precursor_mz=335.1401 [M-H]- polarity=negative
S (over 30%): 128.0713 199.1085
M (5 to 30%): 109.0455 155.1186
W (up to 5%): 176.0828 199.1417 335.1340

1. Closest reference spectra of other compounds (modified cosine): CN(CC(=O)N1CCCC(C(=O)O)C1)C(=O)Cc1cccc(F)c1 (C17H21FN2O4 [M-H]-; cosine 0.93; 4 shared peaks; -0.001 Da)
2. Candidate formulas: C12H21F5N2O3 (+0.4 ppm), C18H22F2N2S (+0.6 ppm), C10H18F2N8O3 (+1.1 ppm), C13H26ClN4O2P (-2.4 ppm), C17H21FN2O4 (-3.4 ppm); 27 CHNOPSFCl formulas within 5 ppm
3. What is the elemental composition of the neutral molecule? C17H21FN2O4
4. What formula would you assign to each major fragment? 199.1085 C9H15N2O3-, 155.1186 C8H15N2O-, 128.0713 C6H10NO2-, 109.0455 C7H6F-
5. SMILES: CN(CC(=O)N1CCCC(C(=O)O)C1)C(=O)Cc1ccccc1F
6. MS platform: Orbitrap ID-X
7. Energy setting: NCE 30%
